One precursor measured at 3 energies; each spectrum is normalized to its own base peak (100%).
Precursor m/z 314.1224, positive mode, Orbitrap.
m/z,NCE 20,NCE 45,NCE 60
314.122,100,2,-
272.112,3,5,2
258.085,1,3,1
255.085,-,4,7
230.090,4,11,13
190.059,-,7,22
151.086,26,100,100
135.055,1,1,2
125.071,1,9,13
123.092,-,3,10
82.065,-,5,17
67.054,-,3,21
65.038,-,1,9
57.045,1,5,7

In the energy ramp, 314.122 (C13H15F3N5O+) starts as the base peak and 151.086 (C8H11N2O+) ends as it.
adduct: [M+H]+
formula: C13H14F3N5O
smiles: Cc1nnc(C2CCCN(c3nccc(C(F)(F)F)n3)C2)o1
